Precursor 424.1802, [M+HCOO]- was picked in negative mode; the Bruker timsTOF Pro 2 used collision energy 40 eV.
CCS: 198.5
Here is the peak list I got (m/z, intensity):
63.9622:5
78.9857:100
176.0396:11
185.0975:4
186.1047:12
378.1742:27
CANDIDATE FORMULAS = C20H29NO4S (+0.7 ppm), C24H21N5 (+6.1 ppm), C11H26N9O4P (-6.7 ppm), C17H33NO4S2 (-8.2 ppm); 60 CHNOPSFCl formulas within 10 ppm
FORMULA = C20H29NO4S
NEUTRAL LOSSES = CH2O2 (formic acid from the adduct) to 378.1742
RDBE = 7
SMILES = S(C)(=O)(=O)CCC(C)NC(=O)C1(c2ccc(OC)cc2)CC2(CCC2)C1
